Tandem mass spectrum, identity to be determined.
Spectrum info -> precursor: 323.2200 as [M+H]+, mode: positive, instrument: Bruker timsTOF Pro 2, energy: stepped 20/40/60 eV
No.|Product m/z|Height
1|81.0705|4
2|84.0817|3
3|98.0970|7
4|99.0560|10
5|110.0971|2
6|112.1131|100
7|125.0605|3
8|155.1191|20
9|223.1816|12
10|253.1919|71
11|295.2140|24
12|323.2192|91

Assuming [M+H]+, what neutral mass results? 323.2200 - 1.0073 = 322.2127 Da.
How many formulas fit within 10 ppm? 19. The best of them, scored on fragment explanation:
C12H27FN6O3 -0.4 ppm, 99%
C15H26N6O2 +3.1 ppm, 100%
C10H27ClN10 +5.8 ppm, 95%
Best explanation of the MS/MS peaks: C15H26N6O2 (+3.1 ppm, RDBE 6).
Breaking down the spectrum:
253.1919 C14H25N2O2+, loss of CH2N4
223.1816 C13H23N2O+, loss of C2H4N4O
155.1191 C8H15N2O+, loss of C7H12N4O
112.1131 C7H14N+, loss of C8H13N5O2
99.0560 C4H7N2O+, loss of C11H20N4O
98.0970 C6H12N+, loss of C9H15N5O2
81.0705 C6H9+, loss of C9H18N6O2
All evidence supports C15H26N6O2 with the connectivity CC1CCC(CNC(=O)CC2(n3cnnn3)CCOCC2)N1C.
